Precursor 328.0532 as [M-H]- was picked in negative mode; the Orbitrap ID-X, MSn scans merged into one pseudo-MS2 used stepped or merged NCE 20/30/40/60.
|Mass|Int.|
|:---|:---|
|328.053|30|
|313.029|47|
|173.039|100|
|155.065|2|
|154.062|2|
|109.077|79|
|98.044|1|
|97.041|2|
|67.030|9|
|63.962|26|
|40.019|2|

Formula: C13H16ClN3O3S
Fragments: 313.029 C12H12ClN3O3S-, 173.039 C6H9N2O2S-, 109.077 C6H9N2-, 67.030 C3H3N2-, 63.962 O2S-
Neutral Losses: CH3 (a methyl radical) to 313.029
Smiles: COc1ccc(NS(=O)(=O)c2cn(C(C)C)cn2)cc1Cl
Name: N-(3-chloro-4-methoxyphenyl)-1-(propan-2-yl)-1H-imidazole-4-sulfonamide
